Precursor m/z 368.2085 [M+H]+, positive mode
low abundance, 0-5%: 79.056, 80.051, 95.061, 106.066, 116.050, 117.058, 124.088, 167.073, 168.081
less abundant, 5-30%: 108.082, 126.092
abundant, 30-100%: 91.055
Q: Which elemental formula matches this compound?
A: C20H25N5O2
Q: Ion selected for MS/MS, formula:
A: C20H26N5O2+
Q: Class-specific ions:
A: 91.055 = benzyl/tropylium
Q: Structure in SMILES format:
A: COC1(c2nc(Cc3ccccc3)no2)CCN(CCn2cccn2)CC1
Q: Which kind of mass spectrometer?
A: Bruker timsTOF Pro 2
Q: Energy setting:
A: 60 eV
Q: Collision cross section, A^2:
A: 194.8
